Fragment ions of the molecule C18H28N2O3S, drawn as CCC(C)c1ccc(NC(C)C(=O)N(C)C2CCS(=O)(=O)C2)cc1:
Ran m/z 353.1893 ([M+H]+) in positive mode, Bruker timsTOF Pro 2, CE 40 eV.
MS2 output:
S, > 30 %: 176.144
M, 5–30 %: 147.105 120.081
W, ≤ 5 %: 146.097
CCS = 189.7
